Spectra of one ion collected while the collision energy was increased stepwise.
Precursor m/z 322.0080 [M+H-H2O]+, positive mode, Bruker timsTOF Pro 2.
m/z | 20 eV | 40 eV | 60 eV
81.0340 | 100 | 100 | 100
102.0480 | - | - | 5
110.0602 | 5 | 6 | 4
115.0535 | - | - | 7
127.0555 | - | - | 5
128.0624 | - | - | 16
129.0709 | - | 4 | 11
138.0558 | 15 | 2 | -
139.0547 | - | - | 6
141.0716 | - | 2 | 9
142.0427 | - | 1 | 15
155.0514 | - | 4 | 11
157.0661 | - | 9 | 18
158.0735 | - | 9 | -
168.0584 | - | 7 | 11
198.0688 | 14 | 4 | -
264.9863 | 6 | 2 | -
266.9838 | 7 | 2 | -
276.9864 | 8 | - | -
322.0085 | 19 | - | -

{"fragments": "138.0558 C7H8NO2+; 81.0340 C5H5O+", "formula": "C14H14BrNO4", "smiles": "O=C(COc1ccc(Br)cc1CO)NCc1ccco1"}
